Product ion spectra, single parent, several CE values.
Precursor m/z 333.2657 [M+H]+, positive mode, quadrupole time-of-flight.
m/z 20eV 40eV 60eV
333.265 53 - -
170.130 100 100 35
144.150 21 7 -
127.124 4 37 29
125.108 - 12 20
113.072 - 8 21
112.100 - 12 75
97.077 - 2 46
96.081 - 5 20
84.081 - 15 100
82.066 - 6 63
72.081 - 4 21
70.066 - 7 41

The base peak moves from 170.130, C8H16N3O+, at the lowest energy to 84.081, C5H10N+, at the highest.
Fragments	170.130 C8H16N3O+; 144.150 C7H18N3+; 127.124 C7H15N2+; 125.108 C7H13N2+; 113.072 C5H9N2O+; 112.100 C6H12N2+; 97.077 C5H9N2+; 96.081 C6H10N+
Formula	C19H32N4O
Smiles	CC(C)c1ccc(CCNC(=O)NCC2CN(C)CCN2C)cc1
